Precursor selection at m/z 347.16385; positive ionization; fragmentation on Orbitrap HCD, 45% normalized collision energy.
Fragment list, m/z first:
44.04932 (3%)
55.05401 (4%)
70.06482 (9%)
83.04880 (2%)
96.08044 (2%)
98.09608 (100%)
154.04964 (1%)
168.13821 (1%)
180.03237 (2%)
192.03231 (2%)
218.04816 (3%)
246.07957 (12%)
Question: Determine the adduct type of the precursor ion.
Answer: [M+H]+
Question: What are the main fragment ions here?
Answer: 246.07957 C13H13ClN3+, 98.09608 C6H12N+, 70.06482 C4H8N+, 55.05401 C4H7+
Question: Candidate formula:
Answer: C18H23ClN4O
Question: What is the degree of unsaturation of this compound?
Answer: 9
Question: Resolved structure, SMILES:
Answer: Clc1cnc2nc(NC3CCN(CC4CCOC4)CC3)ccc2c1
